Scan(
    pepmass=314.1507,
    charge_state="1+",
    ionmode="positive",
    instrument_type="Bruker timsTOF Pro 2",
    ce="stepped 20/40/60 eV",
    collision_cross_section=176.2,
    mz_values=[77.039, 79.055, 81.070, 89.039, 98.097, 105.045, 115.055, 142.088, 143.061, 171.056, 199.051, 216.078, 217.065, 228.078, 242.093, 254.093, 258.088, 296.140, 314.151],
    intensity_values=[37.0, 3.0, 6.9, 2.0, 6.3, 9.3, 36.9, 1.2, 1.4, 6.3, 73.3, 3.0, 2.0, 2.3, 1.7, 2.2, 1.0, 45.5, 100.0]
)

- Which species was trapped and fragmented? [M+H]+
- What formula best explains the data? C17H19N3O3
- Top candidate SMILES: CC1CCC(O)CN1C(=O)c1ccc(=O)n(-c2ccccc2)n1
